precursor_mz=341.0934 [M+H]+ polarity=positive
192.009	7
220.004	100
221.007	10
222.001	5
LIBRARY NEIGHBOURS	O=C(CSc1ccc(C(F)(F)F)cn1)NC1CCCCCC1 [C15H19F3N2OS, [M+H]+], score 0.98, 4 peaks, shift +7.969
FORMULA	C16H15F3N2OS
SMILES	O=C(CSc1ccc(C(F)(F)F)cn1)NCCc1ccccc1
NAME	N-(2-phenylethyl)-2-{[5-(trifluoromethyl)pyridin-2-yl]sulfanyl}acetamide
INSTRUMENT	Bruker timsTOF Pro 2
COLLISION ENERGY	20 eV
CCS	175.1
